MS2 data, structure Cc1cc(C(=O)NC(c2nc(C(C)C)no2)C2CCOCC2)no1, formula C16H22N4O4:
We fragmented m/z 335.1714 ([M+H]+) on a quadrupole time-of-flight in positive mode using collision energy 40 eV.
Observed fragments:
strong (>30%): 97.065 110.024
medium (5-30%): 67.054 69.070 79.054 109.076 122.061 127.051 149.071 151.087 175.087 193.097
weak (<5%): 77.038 82.065 94.065 112.076 131.060 161.071 205.095 223.109
